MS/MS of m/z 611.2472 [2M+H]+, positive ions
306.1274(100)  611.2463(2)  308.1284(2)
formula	C15H19N3O2S
rdbe	8
instrument	Bruker timsTOF Pro 2
collision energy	20 eV
ccs	236.7
